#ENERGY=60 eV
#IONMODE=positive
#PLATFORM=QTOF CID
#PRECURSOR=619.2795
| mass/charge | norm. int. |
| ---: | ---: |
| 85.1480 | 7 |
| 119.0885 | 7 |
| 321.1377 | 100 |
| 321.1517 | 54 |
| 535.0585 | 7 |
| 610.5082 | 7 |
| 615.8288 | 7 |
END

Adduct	[2M+Na]+
Formula	C13H22N4O2S
Rdbe	5
Smiles	CC(C)c1n[nH]c(C2CN(S(C)(=O)=O)CC2C2CC2)n1
